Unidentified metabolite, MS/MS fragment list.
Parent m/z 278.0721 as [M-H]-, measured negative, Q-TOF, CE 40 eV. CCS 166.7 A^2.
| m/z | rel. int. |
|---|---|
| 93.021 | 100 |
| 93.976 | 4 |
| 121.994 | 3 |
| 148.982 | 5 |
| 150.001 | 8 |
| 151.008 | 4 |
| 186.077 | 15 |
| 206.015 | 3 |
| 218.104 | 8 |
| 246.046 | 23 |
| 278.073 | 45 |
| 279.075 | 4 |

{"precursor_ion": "C11H12N5O2S-", "fragments": "246.046 C10H8N5OS-, 206.015 C7H4N5OS-, 150.001 C7H4NOS-, 121.994 C5H2N2S-, 93.976 C4NS-", "formula": "C11H13N5O2S", "rdbe": "8", "smiles": "COC1CCN(C(=O)c2csc(-c3nnc[nH]3)n2)C1"}
